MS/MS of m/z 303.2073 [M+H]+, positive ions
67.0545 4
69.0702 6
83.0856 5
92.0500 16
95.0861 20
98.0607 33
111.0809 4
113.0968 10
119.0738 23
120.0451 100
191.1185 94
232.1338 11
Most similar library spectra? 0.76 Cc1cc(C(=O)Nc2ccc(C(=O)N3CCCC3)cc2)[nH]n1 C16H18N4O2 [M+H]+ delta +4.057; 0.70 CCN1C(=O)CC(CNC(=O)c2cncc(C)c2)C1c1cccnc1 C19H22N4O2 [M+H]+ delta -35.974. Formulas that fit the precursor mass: C11H26N8S (-0.3 ppm), C18H26N2O2 (+2.0 ppm), C13H27ClN6 (+4.8 ppm); 10 CHNOPSFCl formulas within 10 ppm. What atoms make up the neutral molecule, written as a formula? C18H26N2O2. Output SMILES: N1(C(=O)c2cccc(NC(C)C3CCOCC3)c2)CCCC1. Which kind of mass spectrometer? Bruker timsTOF Pro 2. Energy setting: 40 eV. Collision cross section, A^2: 175.1.
